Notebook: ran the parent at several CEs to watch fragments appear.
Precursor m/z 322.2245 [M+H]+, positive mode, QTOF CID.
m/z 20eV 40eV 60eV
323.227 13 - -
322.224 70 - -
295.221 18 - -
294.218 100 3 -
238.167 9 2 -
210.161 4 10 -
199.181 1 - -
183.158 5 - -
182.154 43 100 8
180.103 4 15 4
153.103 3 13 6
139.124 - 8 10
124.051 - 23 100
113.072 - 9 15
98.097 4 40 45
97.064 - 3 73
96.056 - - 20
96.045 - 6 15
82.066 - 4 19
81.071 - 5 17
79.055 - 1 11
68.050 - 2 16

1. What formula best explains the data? C16H27N5O2
2. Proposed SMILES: CC1CN(C(=O)C(C)(C)C)CC(C)N1C(=O)Cc1cnnn1C
3. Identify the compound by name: 1-{3,5-dimethyl-4-[2-(1-methyl-1H-1,2,3-triazol-5-yl)acetyl]piperazin-1-yl}-2,2-dimethylpropan-1-one
